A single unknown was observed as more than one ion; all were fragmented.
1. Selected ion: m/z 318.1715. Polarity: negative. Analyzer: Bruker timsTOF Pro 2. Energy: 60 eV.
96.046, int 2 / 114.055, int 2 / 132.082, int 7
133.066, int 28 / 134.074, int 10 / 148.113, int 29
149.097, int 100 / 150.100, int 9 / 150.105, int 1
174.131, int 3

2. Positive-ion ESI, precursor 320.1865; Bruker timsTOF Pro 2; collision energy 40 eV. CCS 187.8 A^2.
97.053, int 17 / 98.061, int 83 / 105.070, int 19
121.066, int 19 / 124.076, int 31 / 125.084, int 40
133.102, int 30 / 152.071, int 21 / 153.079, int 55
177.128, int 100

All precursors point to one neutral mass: 319.1788 from 318.1715 as [M-H]-; 319.1792 from 320.1865 as [M+H]+.
1. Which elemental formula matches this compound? C18H25NO4
2. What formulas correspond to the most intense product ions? from the [M+H]+ precursor, 177.128 C12H17O+; 153.079 C8H11NO2+; 125.084 C7H11NO+; 124.076 C7H10NO+; 98.061 C5H8NO+
3. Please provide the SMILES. CC(Oc1ccc(C(C)(C)C)cc1)C(=O)NC1CC(C(=O)O)C1
